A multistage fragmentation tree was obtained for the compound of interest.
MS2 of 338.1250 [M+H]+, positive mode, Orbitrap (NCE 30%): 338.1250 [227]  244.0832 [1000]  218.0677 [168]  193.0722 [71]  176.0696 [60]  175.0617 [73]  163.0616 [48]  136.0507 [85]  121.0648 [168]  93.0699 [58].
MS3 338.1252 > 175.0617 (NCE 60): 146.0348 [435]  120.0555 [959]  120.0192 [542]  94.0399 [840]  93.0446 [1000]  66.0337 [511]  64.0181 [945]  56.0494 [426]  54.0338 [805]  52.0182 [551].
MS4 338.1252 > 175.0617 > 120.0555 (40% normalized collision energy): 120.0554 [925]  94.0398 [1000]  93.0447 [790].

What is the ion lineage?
C17H16N5O3+ -(C9H9NO2)-> C8H7N4O+ -(C2HNO)-> C6H6N3+
Q: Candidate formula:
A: C17H15N5O3
Q: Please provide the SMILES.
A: O=c1c2cnn(CCOc3ccccc3)c2ncn1Cc1ccon1
